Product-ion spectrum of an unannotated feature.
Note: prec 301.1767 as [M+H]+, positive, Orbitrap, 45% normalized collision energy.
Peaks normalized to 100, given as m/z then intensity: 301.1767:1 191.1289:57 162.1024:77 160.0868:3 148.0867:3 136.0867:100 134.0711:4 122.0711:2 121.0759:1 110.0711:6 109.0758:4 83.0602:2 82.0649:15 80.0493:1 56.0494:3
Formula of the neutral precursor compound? C15H20N6O. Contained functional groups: tertiary amine, aniline nitrogen, piperazine, pyrimidine. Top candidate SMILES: n1cnc(N2CCN(Cc3nnc(C4CC4)o3)CC2)cc1C.
